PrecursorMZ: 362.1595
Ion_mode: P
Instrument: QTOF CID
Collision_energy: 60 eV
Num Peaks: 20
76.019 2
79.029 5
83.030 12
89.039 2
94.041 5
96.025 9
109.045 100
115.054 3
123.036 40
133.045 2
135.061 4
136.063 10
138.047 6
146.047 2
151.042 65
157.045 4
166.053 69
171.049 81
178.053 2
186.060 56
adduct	[M+H]+
formula	C18H18F3N5
groups	aniline nitrogen; benzene ring; aryl fluoride
smiles	Fc1ccc(C2(CNc3ccc4nnc(C(F)F)n4n3)CCCC2)cc1
